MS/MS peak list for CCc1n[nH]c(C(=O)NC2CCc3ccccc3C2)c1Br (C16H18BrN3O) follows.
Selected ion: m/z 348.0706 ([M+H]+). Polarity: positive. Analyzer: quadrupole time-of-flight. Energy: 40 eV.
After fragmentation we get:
{200.966, 100%} [C6H6BrN2O+]
{131.086, 97%} [C10H11+]
{91.055, 26%} [C7H7+]
{129.071, 8%} [C10H9+]
{116.063, 6%} [C9H8+]
{115.055, 2%} [C9H7+]
